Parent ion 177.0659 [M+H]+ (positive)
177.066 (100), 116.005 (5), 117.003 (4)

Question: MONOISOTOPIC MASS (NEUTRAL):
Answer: 176.0586
Question: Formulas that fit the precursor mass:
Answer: C9H8N2O2 (+0.3 ppm)
Question: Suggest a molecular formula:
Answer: C9H8N2O2
Question: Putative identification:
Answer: 3-METHYLIMIDAZO[1,2-A]PYRIDINE-7-CARBOXYLIC ACID
Question: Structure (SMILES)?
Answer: Cc1cnc2cc(C(=O)O)ccn12
Question: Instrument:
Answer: Orbitrap ID-X
Question: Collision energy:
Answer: 20% (normalized)
